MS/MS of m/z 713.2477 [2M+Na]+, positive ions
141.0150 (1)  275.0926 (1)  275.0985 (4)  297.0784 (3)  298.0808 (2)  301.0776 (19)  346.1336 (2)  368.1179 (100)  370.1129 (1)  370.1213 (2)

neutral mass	345.1289
formula	C18H17F2N3O2
groups	amide, urea, benzene ring, aryl fluoride
smiles	CCNC(=O)N1CCc2ccc(NC(=O)c3ccc(F)c(F)c3)cc21
instrument	Bruker timsTOF Pro 2
collision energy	60 eV
ccs	254.7
